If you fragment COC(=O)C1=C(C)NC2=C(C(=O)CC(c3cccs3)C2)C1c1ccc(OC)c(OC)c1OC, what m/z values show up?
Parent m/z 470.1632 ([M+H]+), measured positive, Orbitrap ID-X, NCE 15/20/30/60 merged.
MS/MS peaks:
BIG PEAKS (above 30% of base peak): 192.066 [C10H10NO3+], 302.084 [C16H16NO3S+]
MID-SIZE PEAKS (5-30%): 149.047 [C8H7NO2+], 160.039 [C9H6NO2+], 164.071 [C9H10NO2+], 218.081 [C12H12NO3+]
SMALL PEAKS (below 5%): 158.060 [C10H8NO+], 186.055 [C11H8NO2+], 190.086 [C11H12NO2+], 270.058 [C15H12NO2S+]
